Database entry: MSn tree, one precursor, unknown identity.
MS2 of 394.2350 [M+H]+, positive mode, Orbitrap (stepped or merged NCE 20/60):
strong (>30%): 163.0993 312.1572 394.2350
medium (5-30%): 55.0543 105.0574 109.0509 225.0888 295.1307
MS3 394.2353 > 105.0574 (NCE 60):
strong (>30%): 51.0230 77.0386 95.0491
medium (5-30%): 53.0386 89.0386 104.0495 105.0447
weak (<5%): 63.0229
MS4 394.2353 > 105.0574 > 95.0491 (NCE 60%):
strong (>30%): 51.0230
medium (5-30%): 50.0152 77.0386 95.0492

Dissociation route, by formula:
C21H28N7O+ -(C14H21N6O)-> C7H7N+
formula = C21H27N7O
class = Organoheterocyclic compounds > Oxazinanes > Morpholines
smiles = c1nc2nc(Nc3ccc(N4CCOCC4)cc3)nc(NC3CCCCC3)c2[nH]1
name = Reversine
